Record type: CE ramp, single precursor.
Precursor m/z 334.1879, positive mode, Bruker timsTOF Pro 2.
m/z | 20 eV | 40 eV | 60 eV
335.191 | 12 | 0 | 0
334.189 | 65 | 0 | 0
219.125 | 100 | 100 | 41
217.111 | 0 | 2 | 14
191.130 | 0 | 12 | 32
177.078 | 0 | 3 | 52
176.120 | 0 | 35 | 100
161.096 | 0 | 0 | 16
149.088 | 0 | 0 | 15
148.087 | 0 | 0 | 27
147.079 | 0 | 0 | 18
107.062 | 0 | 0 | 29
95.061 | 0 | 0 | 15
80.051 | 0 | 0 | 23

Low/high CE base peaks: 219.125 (C11H15N4O+) / 176.120 (C10H14N3+).
{"adduct": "[M+H]+", "fragments": "219.125 C11H15N4O+; 217.111 C11H13N4O+; 191.130 C10H15N4+; 177.078 C8H9N4O+; 176.120 C10H14N3+; 148.087 C8H10N3+; 107.062 C6H7N2+; 95.061 C5H7N2+", "formula": "C16H23N5O3", "smiles": "Cc1cc(CNC(=O)N2CCC(C(=O)O)C2)nc(N2CCCC2)n1"}
